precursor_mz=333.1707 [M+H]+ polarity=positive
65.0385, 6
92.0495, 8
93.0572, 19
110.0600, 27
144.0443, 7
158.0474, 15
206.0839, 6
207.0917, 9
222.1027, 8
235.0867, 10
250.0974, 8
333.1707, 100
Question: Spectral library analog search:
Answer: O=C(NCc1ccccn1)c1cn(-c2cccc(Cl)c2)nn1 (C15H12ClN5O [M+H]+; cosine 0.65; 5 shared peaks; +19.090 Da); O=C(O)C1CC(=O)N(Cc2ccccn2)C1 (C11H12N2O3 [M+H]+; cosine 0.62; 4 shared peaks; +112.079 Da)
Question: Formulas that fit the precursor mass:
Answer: C20H20N4O (-0.9 ppm), C15H20F4N4 (+3.1 ppm), C17H21FN4O2 (-4.3 ppm); 22 CHNOPSFCl formulas within 5 ppm
Question: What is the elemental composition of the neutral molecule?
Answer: C20H20N4O
Question: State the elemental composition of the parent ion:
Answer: C20H21N4O+
Question: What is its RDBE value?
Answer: 13
Question: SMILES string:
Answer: CCCCc1nnc(-c2cc3ccccc3n2Cc2ccccn2)o1
Question: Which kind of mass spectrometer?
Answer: Orbitrap ID-X, MSn scans merged into one pseudo-MS2
Question: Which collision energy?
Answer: stepped or merged NCE 20/40/45/60
